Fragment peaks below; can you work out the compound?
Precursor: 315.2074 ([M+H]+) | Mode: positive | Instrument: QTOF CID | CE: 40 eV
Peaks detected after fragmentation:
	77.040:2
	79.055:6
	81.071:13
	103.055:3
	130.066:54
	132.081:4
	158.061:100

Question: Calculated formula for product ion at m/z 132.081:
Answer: C9H10N+
Question: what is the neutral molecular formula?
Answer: C19H26N2O2
Question: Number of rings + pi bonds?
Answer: 8
Question: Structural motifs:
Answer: amide; benzene ring; indole
Question: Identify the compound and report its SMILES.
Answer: CCOC1CC(N(C)C(=O)c2cccc3c2ccn3C)C1(C)C
